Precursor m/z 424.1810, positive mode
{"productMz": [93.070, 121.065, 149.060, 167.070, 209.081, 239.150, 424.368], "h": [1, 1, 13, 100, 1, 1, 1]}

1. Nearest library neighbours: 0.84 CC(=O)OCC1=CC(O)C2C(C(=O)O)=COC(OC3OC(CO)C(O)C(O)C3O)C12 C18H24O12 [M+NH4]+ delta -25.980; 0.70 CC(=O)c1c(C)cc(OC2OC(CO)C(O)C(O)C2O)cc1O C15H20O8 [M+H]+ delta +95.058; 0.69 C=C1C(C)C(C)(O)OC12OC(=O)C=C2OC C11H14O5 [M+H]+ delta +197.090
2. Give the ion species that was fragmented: [M+NH4]+
3. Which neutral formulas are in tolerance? C17H26O11 (-0.8 ppm), C14H30Cl2FN4O2P (+1.1 ppm), C12H23FN10OS2 (-2.5 ppm), C14H27ClN8S2 (-4.2 ppm); 78 CHNOPSFCl formulas within 5 ppm
4. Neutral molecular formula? C17H26O11
5. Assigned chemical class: Prenol lipids / Terpene glycosides
6. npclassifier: Terpenoids / Monoterpenoids
7. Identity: 8-O-Acetylharpagide
8. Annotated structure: CC(=O)OC1(C)CC(O)C2(O)C=COC(OC3OC(CO)C(O)C(O)C3O)C12
9. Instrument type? Orbitrap ID-X
10. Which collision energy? 20% (normalized)
